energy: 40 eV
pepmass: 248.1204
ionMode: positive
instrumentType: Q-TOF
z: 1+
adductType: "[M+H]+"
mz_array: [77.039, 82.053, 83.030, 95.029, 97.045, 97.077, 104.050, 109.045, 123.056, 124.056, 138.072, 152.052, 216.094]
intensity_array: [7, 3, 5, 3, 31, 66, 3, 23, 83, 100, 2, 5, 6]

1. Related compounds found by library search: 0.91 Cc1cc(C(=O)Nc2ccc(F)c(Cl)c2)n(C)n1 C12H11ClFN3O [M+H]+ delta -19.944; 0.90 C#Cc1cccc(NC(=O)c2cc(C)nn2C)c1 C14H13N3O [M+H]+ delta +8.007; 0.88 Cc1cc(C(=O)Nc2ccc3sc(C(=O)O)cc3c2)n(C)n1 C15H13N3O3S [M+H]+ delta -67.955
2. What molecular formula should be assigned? C13H14FN3O
3. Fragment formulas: 124.056 C7H7FN+; 123.056 C6H7N2O+; 97.077 C5H9N2+
4. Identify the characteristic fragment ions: 109.045 = fluorobenzyl, 77.039 = phenyl
5. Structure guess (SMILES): Fc1cc(NC(=O)c2cc(C)nn2C)ccc1C
6. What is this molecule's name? N-(3-fluoro-4-methylphenyl)-1,3-dimethyl-1H-pyrazole-5-carboxamide
